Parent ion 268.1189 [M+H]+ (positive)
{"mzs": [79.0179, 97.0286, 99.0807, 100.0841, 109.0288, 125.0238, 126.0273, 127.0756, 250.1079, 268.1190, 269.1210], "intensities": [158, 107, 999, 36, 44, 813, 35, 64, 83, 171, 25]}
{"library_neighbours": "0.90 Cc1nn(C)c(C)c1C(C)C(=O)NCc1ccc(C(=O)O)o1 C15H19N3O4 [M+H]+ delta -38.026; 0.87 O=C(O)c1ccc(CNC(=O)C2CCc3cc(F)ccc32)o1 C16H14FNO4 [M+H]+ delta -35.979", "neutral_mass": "267.1107", "formula": "C13H17NO5", "fragments": "250.1079 C13H16NO4+; 125.0238 C6H5O3+; 99.0807 C6H11O+; 97.0286 C5H5O2+; 79.0179 C5H3O+", "neutral_losses": "H2O (water) to 250.1079", "smiles": "CC1(C(=O)NCc2ccc(C(=O)O)o2)CCCOC1", "instrument": "Bruker timsTOF Pro 2", "collision_energy": "stepped 20/40/60 eV", "ccs": "157.6"}
